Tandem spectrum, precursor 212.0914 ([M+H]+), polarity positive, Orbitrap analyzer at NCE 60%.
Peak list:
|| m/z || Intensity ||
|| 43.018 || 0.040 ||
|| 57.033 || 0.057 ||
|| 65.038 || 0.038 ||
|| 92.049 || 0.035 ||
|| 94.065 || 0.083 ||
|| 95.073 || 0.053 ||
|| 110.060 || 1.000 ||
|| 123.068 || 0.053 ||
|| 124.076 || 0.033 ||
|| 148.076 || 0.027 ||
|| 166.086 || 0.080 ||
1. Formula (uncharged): C10H13NO4
2. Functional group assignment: carboxylic acid; alcohol; pyridine
3. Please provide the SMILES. Cc1ccn(CC(C)(O)C(=O)O)c(=O)c1
